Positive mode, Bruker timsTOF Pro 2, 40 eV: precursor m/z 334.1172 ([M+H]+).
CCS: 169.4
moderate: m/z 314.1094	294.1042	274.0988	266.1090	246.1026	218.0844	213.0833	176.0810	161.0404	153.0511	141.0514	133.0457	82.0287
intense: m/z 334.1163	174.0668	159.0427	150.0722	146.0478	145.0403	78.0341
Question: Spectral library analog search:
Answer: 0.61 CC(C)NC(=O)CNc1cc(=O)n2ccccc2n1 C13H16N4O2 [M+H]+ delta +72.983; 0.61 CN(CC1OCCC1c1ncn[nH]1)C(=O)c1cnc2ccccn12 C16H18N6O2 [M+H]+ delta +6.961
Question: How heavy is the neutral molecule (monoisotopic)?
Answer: 333.1089
Question: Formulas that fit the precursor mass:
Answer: C13H26Cl2FNOS (+0.9 ppm), C17H14F3N3O (+3.1 ppm), C10H22F2N3O3PS (+3.5 ppm), C8H18ClF2N7O3 (-8.5 ppm); 67 CHNOPSFCl formulas within 10 ppm
Question: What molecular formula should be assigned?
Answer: C17H14F3N3O
Question: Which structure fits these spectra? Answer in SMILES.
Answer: CN(Cc1ccccc1C(F)(F)F)c1cc(=O)n2ccccc2n1
